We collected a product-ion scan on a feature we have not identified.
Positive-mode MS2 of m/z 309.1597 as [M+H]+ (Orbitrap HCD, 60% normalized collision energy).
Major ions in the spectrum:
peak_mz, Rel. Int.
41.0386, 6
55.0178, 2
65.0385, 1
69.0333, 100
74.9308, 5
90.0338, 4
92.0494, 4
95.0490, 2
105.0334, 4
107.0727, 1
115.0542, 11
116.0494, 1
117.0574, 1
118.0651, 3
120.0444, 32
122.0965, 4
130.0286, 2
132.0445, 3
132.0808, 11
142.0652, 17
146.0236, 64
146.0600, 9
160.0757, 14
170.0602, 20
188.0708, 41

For [M+H]+ the neutral molecule weighs 309.1597 - 1.0073 = 308.1524.
Searched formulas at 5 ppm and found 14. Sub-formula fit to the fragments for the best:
C19H20N2O2 -0.2 ppm, 99%
C11H22ClFN6O -1.1 ppm, 67%
C9H18F2N8O2 +1.1 ppm, 59%
C16H21FN2O3 -3.9 ppm, 93%
C12H17FN8O +4.8 ppm, 70%
Final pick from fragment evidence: C19H20N2O2, at -0.2 ppm, RDBE 11.
Here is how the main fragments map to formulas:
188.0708 C11H10NO2+, loss of C8H11N
170.0602 C11H8NO+, loss of C8H13NO
160.0757 C10H10NO+, loss of C9H11NO
146.0236 C8H4NO2+, loss of C11H17N
142.0652 C10H8N+, loss of C9H13NO2
120.0444 C7H6NO+, loss of C12H15NO
69.0333 C4H5O+, loss of C15H16N2O
Candidate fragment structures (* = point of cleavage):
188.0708 *C(=O)c1ccccc1NC(=O)C1CC1
160.0757 *c1ccccc1NC(=O)C1CC1
146.0236 *C(=O)Nc1ccccc1C(*)=O
69.0333 *C(=O)C1CC1
It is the C19H20N2O2 compound drawn as Cc1ccc(NC(=O)c2ccccc2NC(=O)C2CC2)cc1C.
